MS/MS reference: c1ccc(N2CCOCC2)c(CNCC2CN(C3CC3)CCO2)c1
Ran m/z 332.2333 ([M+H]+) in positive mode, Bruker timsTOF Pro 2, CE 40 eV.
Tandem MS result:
Product m/z    Abund (%)      ion
--------------------------------------------
91.055         2              C7H7+
117.058        4              C8H7N+
118.066        10             C8H8N+
120.082        5              C8H10N+
131.074        4              C9H9N+
132.081        4              C9H10N+
133.089        5              C9H11N+
134.096        4              C9H12N+
146.097        30             C10H12N+
148.113        27             C10H14N+
176.108        100            C11H14NO+
